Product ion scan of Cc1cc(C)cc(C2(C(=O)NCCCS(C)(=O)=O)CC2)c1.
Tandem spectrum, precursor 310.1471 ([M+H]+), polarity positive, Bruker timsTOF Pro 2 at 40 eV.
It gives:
91.0542:5 105.0700:23 115.0545:3 117.0702:11 128.0624:3 129.0701:6 130.0780:30 143.0858:6 145.1017:100
CCS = 175.7
